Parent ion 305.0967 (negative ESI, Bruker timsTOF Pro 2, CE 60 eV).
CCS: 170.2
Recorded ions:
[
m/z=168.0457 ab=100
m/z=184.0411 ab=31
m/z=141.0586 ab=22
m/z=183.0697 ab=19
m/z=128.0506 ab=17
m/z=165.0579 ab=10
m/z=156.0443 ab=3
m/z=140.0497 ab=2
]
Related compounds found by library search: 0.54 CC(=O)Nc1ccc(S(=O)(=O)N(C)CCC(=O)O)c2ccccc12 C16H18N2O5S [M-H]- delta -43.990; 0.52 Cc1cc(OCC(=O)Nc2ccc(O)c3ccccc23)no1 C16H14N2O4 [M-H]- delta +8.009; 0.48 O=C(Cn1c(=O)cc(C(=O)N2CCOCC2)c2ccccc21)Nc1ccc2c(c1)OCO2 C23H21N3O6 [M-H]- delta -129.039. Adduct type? [M-H]-. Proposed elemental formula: C15H18N2O3S. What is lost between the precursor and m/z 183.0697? C3H8NO2S. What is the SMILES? CCN(C)S(=O)(=O)c1ccc(NC(C)=O)c2ccccc12.
